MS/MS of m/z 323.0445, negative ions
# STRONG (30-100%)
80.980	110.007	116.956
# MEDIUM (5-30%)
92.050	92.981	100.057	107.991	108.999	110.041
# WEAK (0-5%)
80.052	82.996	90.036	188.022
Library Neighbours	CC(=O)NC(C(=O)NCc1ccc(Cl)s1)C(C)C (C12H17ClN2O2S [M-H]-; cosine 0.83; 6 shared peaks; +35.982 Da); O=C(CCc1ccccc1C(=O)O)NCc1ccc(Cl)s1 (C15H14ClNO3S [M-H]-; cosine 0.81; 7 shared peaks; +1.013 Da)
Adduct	[M-H]-
Formula	C12H15ClF2N2O2S
Smiles	O=C(NCc1ccc(Cl)s1)N1CCC(F)(F)C(CO)C1
Instrument	Bruker timsTOF Pro 2
Collision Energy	60 eV
Ccs	166.8
